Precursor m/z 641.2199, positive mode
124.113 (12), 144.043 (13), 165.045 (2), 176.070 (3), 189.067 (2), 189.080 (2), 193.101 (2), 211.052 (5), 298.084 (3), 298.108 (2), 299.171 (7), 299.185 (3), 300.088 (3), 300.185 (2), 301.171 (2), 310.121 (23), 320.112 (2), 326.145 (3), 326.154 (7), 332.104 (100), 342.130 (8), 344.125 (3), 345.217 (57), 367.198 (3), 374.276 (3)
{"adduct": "[2M+Na]+", "neutral_mass": "309.1147", "formula": "C14H19N3O3S", "precursor_ion": "C28H38N6NaO6S2+", "smiles": "CCn1nc(C)c(S(=O)(=O)Nc2c(C)cccc2O)c1C", "instrument": "Bruker timsTOF Pro 2", "collision_energy": "20/40/60 eV combined", "ccs": "245.4"}
